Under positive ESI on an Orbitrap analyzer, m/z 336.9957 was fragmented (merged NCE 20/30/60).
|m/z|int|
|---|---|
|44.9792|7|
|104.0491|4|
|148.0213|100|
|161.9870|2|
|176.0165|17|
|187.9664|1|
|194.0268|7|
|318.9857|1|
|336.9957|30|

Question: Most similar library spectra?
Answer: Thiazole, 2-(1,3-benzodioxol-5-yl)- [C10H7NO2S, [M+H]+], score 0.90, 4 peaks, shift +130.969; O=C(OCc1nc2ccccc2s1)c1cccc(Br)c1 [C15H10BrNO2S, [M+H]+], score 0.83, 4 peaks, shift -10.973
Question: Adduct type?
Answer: [M+H]+
Question: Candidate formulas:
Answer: C14H10ClN2O2PS (-1.5 ppm), C15H10Cl2N2OS (-2.0 ppm), C12H13ClO5S2 (-2.6 ppm), C16H5ClN4OS (+3.5 ppm); 54 CHNOPSFCl formulas within 5 ppm
Question: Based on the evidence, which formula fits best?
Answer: C15H10Cl2N2OS
Question: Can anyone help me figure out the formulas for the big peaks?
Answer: 176.0165 C9H6NOS+, 148.0213 C8H6NS+
Question: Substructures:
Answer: amide; benzene ring; thiazole; aryl chloride
Question: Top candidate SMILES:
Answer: c1ccc2nc(CC(=O)Nc3c(Cl)cccc3Cl)sc2c1
